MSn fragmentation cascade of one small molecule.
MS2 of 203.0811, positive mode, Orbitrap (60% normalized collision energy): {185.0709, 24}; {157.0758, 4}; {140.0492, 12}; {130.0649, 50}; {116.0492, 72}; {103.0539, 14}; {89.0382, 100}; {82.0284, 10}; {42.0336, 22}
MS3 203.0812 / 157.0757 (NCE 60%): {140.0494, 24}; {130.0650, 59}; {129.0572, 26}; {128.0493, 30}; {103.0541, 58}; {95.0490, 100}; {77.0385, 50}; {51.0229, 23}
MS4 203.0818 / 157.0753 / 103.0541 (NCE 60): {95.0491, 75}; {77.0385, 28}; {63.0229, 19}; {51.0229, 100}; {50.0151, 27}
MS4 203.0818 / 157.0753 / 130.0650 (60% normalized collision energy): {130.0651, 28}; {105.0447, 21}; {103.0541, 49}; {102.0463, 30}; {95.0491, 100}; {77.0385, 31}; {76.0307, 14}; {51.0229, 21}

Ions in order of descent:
C11H11N2O2+, minus CH2O2 gives C10H9N2+, minus C2H2N2 gives C8H7+
C11H11N2O2+, minus CH2O2 gives C10H9N2+, minus CHN gives C9H8N+
{"adduct": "[M+H]+", "formula": "C11H10N2O2", "smiles": "Cc1ccn(-c2ccccc2C(=O)O)n1"}
